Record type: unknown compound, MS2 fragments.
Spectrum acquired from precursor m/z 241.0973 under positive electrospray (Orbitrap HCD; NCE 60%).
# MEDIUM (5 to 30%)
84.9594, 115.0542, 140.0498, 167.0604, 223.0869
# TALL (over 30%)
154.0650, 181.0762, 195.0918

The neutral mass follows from [M+H]+ as 241.0973 - 1.0073 = 240.0900 Da.
Even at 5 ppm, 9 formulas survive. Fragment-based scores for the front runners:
C6H14ClFN6O -0.6 ppm, 7%
C14H12N2O2 +0.6 ppm, 98%
C11H13FN2O3 -4.2 ppm, 4%
C9H13ClN6 +4.2 ppm, 4%
A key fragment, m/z 181.0762, matches C12H9N2+ derived from C14H12N2O2 and has no counterpart in C6H14ClFN6O.
C14H12N2O2 was retained as the molecular formula: +0.6 ppm, RDBE 10, best fragment agreement.
Fragment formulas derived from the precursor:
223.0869 C14H11N2O+, loss of water (H2O)
195.0918 C13H11N2+, loss of formic acid (or H2O + CO) (CH2O2)
181.0762 C12H9N2+, loss of acetic acid (C2H4O2)
167.0604 C11H7N2+, loss of C3H6O2 (methyl acetate or propionic acid)
Q: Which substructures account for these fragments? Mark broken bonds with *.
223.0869 *C(=O)CCc1nccc2c1[nH]c1ccccc12
195.0918 *CCc1nccc2c1[nH]c1ccccc12
181.0762 *Cc1nccc2c1[nH]c1ccccc12
167.0604 *c1nccc2c1[nH]c1ccccc12
Identified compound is 3-(9H-pyrido(3,4-b)indol-1-yl)propanoic acid; C14H12N2O2; O=C(O)CCc1nccc2c1[nH]c1ccccc12
How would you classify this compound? Alkaloids and derivatives > Harmala alkaloids
